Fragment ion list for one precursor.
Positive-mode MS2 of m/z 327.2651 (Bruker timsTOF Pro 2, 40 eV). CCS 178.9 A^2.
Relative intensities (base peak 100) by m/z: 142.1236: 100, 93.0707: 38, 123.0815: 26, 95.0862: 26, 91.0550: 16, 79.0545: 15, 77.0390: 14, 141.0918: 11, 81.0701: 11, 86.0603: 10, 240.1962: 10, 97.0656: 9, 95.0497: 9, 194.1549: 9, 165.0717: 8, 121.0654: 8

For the [M+H]+ case the neutral comes to 327.2651 - 1.0073 = 326.2578 Da.
Even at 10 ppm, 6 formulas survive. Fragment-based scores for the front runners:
C18H34N2O3 +2.7 ppm, 86%
C16H31FN6 -4.9 ppm, 40%
C18H34F4 -5.6 ppm, 0%
C11H31FN8O2 +7.4 ppm, 6%
C23H34O -9.6 ppm, 54%
Second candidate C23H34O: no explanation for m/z 142.1236. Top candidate C18H34N2O3: C8H16NO+.
C18H34N2O3 explains the most fragment signal, so it is taken as the formula (+2.7 ppm, 3 rings plus double bonds).
Interpreting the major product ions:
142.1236 C8H16NO+, loss of C10H19NO2
123.0815 C8H11O+, loss of C10H24N2O2
95.0862 C7H11+, loss of C11H24N2O3
93.0707 C7H9+, loss of C11H26N2O3
91.0550 C7H7+, loss of C11H28N2O3
What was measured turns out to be C1COCCN1C(C)(C)CNC1CC(OCC)C12CCOCC2, i.e. C18H34N2O3.
Some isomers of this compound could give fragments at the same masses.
